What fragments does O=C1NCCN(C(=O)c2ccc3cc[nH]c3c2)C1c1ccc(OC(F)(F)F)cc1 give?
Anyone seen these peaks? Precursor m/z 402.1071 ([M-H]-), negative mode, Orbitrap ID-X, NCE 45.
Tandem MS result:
{41.998, 87}; {84.990, 100}; {115.042, 35}; {171.056, 29}; {331.069, 25}; {333.085, 35}
